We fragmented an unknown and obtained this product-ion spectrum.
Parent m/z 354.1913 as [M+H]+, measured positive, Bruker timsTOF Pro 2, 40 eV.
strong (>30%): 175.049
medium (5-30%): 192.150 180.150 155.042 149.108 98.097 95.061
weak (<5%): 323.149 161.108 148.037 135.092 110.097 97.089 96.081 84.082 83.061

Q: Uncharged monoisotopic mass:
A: 353.1827
Q: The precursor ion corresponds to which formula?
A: C17H23F3N5+
Q: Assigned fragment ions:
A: 192.150 C11H18N3+, 180.150 C10H18N3+, 175.049 C7H6F3N2+, 155.042 C7H5F2N2+, 149.108 C9H13N2+, 98.097 C6H12N+, 95.061 C5H7N2+, 83.061 C4H7N2+
Q: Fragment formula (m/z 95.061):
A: C5H7N2+
Q: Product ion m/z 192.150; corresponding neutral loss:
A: C6H5F3N2
Q: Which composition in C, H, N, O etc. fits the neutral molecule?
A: C17H22F3N5
Q: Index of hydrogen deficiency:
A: 8
Q: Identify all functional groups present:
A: tertiary amine, aniline nitrogen, pyridine, piperidine, pyrazole, trifluoromethyl
Q: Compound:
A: N-{[(2R,3S)-1-methyl-2-(1-methyl-1H-pyrazol-5-yl)piperidin-3-yl]methyl}-2-(trifluoromethyl)pyridin-4-amine
Q: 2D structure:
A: CN1CCCC(CNc2ccnc(C(F)(F)F)c2)C1c1ccnn1C
